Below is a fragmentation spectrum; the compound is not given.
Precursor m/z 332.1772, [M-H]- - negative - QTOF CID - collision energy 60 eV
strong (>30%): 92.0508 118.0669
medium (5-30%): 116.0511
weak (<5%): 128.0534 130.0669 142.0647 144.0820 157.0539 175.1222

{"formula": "C21H23N3O", "smiles": "O=C(Cc1c[nH]c2ccccc12)N1CCC(Nc2ccccc2)CC1", "name": "2-(1H-indol-3-yl)-1-[4-(phenylamino)piperidin-1-yl]ethan-1-one"}
